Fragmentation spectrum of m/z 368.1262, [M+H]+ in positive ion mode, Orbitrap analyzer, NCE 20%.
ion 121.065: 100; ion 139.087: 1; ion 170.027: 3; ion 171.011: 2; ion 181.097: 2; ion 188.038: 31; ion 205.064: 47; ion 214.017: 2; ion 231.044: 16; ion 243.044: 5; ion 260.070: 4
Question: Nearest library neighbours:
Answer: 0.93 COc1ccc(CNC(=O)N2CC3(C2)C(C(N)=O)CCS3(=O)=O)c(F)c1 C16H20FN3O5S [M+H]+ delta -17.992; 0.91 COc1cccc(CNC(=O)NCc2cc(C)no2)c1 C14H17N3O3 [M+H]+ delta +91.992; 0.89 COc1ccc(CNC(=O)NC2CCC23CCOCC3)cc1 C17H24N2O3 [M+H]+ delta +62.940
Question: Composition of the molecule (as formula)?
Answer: C16H21N3O5S
Question: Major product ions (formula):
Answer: 205.064 C7H13N2O3S+, 188.038 C7H10NO3S+, 121.065 C8H9O+
Question: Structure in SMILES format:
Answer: COc1ccc(CNC(=O)N2CC3(C2)C(C(N)=O)CCS3(=O)=O)cc1
